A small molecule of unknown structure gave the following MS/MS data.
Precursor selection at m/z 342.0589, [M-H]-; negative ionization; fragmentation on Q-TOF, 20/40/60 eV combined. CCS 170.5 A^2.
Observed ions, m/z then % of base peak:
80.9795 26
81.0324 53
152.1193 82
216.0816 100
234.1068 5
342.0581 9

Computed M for [M-H]-: 342.0589 + 1.0073 = 343.0662
How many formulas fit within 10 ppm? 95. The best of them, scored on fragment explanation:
C13H17N3O4S2 +0.4 ppm, 100%
C12H17Cl2F2N3O2 -1.2 ppm, 100%
C15H16Cl2FN3O +2.1 ppm, 100%
C10H18FN3O5S2 -3.0 ppm, 100%
Fragment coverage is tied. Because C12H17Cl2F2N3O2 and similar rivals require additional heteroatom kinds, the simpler C13H17N3O4S2 is chosen (+0.4 ppm; RDBE 7).
What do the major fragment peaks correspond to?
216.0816 C8H14N3O2S-, loss of C5H2O2S
152.1193 C8H14N3-, loss of C5H2O4S2
80.9795 C4HS-, loss of C9H15N3O4S
Substructures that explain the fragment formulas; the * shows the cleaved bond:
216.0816 *S(=O)(=O)Nc1ccn(CCC(C)C)n1
152.1193 *Nc1ccn(CCC(C)C)n1
80.9795 *c1csc(*)c1
Solution: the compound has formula C13H17N3O4S2 and SMILES CC(C)CCn1ccc(NS(=O)(=O)c2cc(C(=O)O)cs2)n1.
